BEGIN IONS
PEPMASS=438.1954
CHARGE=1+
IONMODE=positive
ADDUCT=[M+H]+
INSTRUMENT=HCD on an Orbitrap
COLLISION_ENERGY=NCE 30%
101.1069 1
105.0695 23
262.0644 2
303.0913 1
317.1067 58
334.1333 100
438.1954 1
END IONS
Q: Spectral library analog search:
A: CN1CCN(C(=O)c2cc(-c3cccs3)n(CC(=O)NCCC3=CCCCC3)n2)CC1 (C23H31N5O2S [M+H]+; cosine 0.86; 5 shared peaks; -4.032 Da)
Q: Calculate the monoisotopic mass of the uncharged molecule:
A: 437.1885
Q: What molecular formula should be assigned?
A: C23H27N5O2S
Q: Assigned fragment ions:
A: 334.1333 C15H20N5O2S+; 317.1067 C15H17N4O2S+; 105.0695 C8H9+
Q: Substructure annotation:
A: amide, tertiary amine, benzene ring, piperazine, thiophene, pyrazole
Q: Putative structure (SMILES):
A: CC(NC(=O)Cn1nc(C(=O)N2CCN(C)CC2)cc1-c1cccs1)c1ccccc1
